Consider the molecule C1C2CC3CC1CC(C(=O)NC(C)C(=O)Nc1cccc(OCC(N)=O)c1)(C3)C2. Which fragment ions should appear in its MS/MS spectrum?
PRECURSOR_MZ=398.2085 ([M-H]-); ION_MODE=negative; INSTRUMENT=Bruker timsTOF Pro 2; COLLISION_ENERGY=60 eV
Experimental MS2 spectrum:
{232.1361 = 5 "C14H18NO2-", 178.1237 = 2 "C11H16NO-", 165.0673 = 3 "C8H9N2O2-", 134.0247 = 56 "C7H4NO2-", 108.0469 = 43 "C6H6NO-", 107.0618 = 100}
